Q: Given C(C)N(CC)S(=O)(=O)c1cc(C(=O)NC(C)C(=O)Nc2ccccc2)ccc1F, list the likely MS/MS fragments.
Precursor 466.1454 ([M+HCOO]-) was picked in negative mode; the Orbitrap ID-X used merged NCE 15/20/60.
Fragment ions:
#peak_mz,Abund
420.140,1.00
92.050,0.54
136.043,0.14
191.038,0.12
64.970,0.10
41.998,0.08
147.049,0.07
189.066,0.06
110.017,0.05
63.962,0.05
211.982,0.04
161.072,0.04
157.984,0.04
163.043,0.04
138.036,0.04
148.020,0.03
